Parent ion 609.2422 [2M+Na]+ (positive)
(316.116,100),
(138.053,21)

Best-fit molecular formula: C15H19NO5
Assign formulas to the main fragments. 316.116 C15H19NNaO5+; 138.053 C5H9NNaO2+
Structure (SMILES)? COc1ccc(C(CC(=O)O)NC(=O)C2CCCO2)cc1
Instrument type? Bruker timsTOF Pro 2
Collision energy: stepped 20/40/60 eV
CCS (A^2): 251.1
